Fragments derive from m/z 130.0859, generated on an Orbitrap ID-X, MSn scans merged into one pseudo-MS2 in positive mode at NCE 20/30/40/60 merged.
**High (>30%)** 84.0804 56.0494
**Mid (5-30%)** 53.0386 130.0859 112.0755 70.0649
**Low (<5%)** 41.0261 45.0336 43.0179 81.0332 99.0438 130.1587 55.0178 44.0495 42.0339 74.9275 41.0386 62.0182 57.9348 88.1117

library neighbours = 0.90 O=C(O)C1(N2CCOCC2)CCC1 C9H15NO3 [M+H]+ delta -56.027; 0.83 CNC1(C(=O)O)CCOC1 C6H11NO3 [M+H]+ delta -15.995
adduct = [M+H]+
neutral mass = 129.0790
formula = C6H11NO2
precursor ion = C6H12NO2+
fragments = 112.0755 C6H10NO+, 84.0804 C5H10N+, 70.0649 C4H8N+, 56.0494 C3H6N+, 53.0386 C4H5+
neutral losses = H2O (water) to 112.0755, CH2O2 (formic acid (or H2O + CO)) to 84.0804
smiles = CNC1(C(=O)O)CCC1
